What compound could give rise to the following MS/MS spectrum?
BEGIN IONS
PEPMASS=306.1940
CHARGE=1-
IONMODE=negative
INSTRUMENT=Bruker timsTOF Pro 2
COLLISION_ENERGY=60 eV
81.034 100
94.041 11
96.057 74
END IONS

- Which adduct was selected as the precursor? [M-H]-
- Molecule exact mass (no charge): 307.2008
- Formula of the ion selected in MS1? C15H24N5O2-
- Can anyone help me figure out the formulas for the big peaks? 96.057 C4H6N3-, 94.041 C4H4N3-, 81.034 C5H5O-
- Formula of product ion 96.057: C4H6N3-
- Name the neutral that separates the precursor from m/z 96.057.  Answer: C11H18N2O2
- Which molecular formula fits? C15H25N5O2
- Anyone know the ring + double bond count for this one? 6
- Substructure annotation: amide; urea; piperidine; pyrazole
- SMILES: Cn1nccc1NC(=O)NC1CCN(C(=O)CC(C)C)CC1
